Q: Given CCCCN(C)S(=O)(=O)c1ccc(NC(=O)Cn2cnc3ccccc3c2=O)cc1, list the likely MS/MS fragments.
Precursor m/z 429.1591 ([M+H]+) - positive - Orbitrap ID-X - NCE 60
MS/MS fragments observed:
159.055	100	C9H7N2O+
129.044	48	C8H5N2+
147.055	26	C8H7N2O+
187.050	18	C10H7N2O2+
177.066	14
130.029	9	C8H4NO+
279.101	6
44.049	4	C2H6N+
